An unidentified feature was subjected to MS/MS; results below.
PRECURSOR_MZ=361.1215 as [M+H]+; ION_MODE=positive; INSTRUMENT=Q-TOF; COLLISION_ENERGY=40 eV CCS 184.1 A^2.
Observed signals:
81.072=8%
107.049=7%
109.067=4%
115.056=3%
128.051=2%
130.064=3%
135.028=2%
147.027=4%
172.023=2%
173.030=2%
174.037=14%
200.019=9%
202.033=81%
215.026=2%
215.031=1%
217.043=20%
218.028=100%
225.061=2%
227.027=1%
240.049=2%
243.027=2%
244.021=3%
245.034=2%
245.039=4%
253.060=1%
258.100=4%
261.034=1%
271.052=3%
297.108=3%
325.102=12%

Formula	C18H20N2O4S
Smiles	O=C(O)c1csc(-c2cccc(CNC(=O)C3(O)CCCCC3)c2)n1
